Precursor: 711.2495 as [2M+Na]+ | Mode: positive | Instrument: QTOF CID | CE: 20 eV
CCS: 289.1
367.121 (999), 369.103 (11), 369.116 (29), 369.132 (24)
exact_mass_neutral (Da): 344.1307. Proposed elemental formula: C17H20N4O2S.
